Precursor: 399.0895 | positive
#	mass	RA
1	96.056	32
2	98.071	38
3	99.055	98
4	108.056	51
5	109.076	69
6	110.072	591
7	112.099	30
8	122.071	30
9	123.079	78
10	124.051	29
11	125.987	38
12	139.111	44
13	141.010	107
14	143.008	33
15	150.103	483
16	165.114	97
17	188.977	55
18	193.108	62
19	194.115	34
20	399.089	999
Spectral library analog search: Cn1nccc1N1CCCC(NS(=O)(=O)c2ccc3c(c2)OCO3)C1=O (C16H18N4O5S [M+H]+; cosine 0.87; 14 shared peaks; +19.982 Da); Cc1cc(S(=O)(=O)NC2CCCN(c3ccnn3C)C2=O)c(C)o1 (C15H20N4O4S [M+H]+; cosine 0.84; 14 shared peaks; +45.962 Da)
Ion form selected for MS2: [M+H]+
Molecular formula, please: C16H19ClN4O4S
The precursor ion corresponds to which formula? C16H20ClN4O4S+
Fragment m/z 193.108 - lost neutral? C7H7ClO3S
Deduced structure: C1CC(NS(=O)(=O)c2cc(OC)ccc2Cl)C(=O)N(c2ccnn2C)C1
Instrument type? Bruker timsTOF Pro 2
CE: stepped 20/40/60 eV
Collision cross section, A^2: 190.7
